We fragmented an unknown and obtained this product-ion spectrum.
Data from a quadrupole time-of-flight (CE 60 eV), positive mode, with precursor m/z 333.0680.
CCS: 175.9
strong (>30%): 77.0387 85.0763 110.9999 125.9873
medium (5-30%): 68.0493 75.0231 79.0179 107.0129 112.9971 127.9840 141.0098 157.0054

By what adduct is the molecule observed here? [M+H]+
What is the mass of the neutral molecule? 332.0598
What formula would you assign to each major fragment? 141.0098 C7H6ClO+, 110.9999 C6H4Cl+, 85.0763 C4H9N2+, 79.0179 C5H3O+, 77.0387 C6H5+, 75.0231 C6H3+, 68.0493 C4H6N+
m/z 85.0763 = C4H9N2+
Loss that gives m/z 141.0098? C6H12N2O3S
What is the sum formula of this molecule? C13H17ClN2O4S
Predicted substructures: amide, methoxy, sulfonamide, benzene ring, piperazine, aryl chloride
Inferred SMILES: COc1cc(S(=O)(=O)N2CCN(C(C)=O)CC2)ccc1Cl
